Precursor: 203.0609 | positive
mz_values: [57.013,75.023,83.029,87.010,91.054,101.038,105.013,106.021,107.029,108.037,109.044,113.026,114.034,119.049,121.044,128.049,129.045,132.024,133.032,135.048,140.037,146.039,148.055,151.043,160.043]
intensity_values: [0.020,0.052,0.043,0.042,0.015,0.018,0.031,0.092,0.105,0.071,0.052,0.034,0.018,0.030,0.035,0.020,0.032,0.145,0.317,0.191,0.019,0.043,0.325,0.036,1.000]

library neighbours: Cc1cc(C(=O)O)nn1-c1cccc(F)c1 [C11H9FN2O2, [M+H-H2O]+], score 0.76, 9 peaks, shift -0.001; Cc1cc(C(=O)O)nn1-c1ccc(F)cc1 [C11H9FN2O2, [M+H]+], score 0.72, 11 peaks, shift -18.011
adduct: [M+H-H2O]+
candidate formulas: C8H13ClF4 (0.0 ppm), C6H10ClFN6 (+1.1 ppm), C14H8N2O (+2.4 ppm), C11H9FN2O2 (-2.8 ppm)
formula: C11H9FN2O2
diagnostic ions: 109.044 = fluorobenzyl
rdbe: 8
smiles: Cc1cc(F)ccc1-n1ccc(C(=O)O)n1
name: 1-(4-fluoro-2-methylphenyl)-1H-pyrazole-3-carboxylic acid
instrument: Orbitrap ID-X, MSn scans merged into one pseudo-MS2
collision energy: stepped or merged NCE 20/40/45/60
